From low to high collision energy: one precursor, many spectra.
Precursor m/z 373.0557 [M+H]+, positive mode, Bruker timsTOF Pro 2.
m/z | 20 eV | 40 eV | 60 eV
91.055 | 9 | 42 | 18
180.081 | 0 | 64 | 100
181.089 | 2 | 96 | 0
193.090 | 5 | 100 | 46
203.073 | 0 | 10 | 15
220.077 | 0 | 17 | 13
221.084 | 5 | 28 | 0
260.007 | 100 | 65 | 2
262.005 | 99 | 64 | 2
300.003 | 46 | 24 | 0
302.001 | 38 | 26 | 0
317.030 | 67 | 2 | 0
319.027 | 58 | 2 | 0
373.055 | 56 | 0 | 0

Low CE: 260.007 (C13H11BrN+) most intense. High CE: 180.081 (C13H10N+) most intense.
State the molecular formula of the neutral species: C18H17BrN2O2. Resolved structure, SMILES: CCC(=O)N1CC(=O)Nc2ccc(Br)cc2C1c1ccccc1. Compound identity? 7-bromo-5-phenyl-4-propanoyl-2,3,4,5-tetrahydro-1H-1,4-benzodiazepin-2-one.
